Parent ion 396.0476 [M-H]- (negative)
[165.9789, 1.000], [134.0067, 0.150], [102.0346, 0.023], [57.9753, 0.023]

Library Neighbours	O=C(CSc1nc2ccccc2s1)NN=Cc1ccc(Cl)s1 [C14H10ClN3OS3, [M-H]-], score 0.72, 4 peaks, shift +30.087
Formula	C19H15N3O3S2
Rdbe	14
Class	Cinnamic acids and derivatives / Hydroxycinnamic acids and derivatives
Groups	amide; phenol; methoxy; nitrile; thioether; benzene ring; thiazole
Smiles	COc1cc(C=C(C#N)C(N)=O)cc(CSc2nc3ccccc3s2)c1O
Name	Tyrphostin AG 825
Instrument	Orbitrap ID-X
Collision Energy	60% (normalized)
